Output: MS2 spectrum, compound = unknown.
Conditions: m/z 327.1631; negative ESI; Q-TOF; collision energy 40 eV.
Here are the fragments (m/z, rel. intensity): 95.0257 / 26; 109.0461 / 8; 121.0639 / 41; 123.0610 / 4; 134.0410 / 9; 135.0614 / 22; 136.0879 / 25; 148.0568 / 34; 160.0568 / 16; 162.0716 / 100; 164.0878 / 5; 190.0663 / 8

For [M-H]- the neutral molecule weighs 327.1631 + 1.0073 = 328.1704.
10 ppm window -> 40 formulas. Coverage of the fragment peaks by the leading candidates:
C18H21FN4O +1.3 ppm, 100%
C15H22F2N4O2 -2.2 ppm, 97%
C8H19F3N10O +2.5 ppm, 97%
Best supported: C18H21FN4O, mass error +1.3 ppm, RDBE 10.
Proposed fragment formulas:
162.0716 C10H9FN-, loss of C8H11N3O
160.0568 C10H7FN-, loss of C8H13N3O
148.0568 C9H7FN-, loss of C9H13N3O
136.0879 C7H10N3-, loss of C11H10FNO
135.0614 C9H8F-, loss of C9H12N4O
134.0410 C8H5FN-, loss of C10H15N3O
109.0461 C7H6F-, loss of C11H14N4O
Candidate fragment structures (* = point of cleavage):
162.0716 *N1CCc2cc(F)cc(C)c2C1
148.0568 *c1cc(F)cc2c1CN(*)CC2
136.0879 *Nc1cn(C)nc1C1CC1
109.0461 *c1cc(F)cc(C)c1*
Formula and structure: C18H21FN4O; Cc1cc(F)cc2c1CN(C(=O)Nc1cn(C)nc1C1CC1)CC2
